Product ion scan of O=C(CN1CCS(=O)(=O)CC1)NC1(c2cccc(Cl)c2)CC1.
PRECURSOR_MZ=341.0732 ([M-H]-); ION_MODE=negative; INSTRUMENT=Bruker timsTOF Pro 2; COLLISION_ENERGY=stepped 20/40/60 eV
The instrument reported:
63.9627, int 3.4 <O2S->
78.9857, int 6.4 <CH3O2S->
111.0563, int 3.9 <C5H7N2O->
130.0652, int 2.3 <C9H8N->
158.0621, int 2.8 <C10H8NO->
193.0275, int 2.3
223.0647, int 100.0 <C11H12ClN2O->
235.0640, int 7.2 <C12H12ClN2O->
249.0804, int 34.2 <C13H14ClN2O->
277.1112, int 32.2 <C15H18ClN2O->
341.0736, int 41.7 <C15H18ClN2O3S->
